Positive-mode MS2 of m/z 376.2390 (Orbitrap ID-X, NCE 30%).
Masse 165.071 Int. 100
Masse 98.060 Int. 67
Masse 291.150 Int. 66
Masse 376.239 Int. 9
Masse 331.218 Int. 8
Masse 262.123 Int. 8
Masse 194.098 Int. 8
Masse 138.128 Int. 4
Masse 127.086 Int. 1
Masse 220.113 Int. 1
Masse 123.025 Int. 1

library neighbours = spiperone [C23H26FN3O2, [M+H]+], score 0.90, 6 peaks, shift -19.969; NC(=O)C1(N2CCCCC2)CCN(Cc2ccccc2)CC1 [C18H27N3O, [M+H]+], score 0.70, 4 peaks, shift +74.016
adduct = [M+H]+
neutral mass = 375.2322
candidate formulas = C21H30FN3O2 (-1.3 ppm), C12H32F2N7O2P (-1.6 ppm), C14H30FN9S (-3.1 ppm); 15 CHNOPSFCl formulas within 5 ppm
formula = C21H30FN3O2
precursor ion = C21H31FN3O2+
fragments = 331.218 C20H28FN2O+; 291.150 C16H20FN2O2+; 262.123 C15H17FNO2+; 194.098 C11H13FNO+; 165.071 C10H10FO+; 138.128 C9H16N+; 98.060 C5H8NO+
rdbe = 8
groups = amide, ketone, tertiary amine, benzene ring, piperidine, aryl fluoride
name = Pipamperone
smiles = O=C(CCCN1CCC(C(N)=O)(N2CCCCC2)CC1)c1ccc(F)cc1
